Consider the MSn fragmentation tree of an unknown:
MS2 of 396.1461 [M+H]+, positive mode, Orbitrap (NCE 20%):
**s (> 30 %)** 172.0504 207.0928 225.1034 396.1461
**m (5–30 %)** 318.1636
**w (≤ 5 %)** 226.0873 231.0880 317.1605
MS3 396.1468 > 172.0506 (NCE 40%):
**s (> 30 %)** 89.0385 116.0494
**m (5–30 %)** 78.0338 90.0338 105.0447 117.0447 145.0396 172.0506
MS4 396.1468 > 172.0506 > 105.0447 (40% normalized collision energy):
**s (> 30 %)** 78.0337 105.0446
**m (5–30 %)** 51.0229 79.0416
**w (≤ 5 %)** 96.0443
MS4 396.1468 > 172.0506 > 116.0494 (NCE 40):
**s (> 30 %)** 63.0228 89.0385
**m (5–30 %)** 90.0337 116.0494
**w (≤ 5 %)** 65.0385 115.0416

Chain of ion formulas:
C20H19FN5O3+ -(C11H13FN2O2)-> C9H6N3O+ -(CN2O)-> C8H6N+
Formula	C20H18FN5O3
Smiles	COc1ccc(C2=NOC(CNC(=O)c3cn[nH]c3-c3ccncc3)C2)cc1F
